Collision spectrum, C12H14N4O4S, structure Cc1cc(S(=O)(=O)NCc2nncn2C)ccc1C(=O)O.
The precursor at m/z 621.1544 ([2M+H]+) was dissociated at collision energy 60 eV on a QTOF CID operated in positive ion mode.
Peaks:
* 229.109 -> 1.00
* 96.056 -> 0.82 C4H6N3+
* 146.060 -> 0.76
* 111.067 -> 0.32 C4H7N4+
* 199.008 -> 0.15
* 210.022 -> 0.12 C9H8NO3S+
* 163.053 -> 0.11
* 84.055 -> 0.11 C3H6N3+
* 159.034 -> 0.08 C4H7N4OS+
* 97.052 -> 0.05 C3H5N4+
* 163.049 -> 0.04
* 201.004 -> 0.04
* 200.085 -> 0.03
* 79.055 -> 0.03 C6H7+
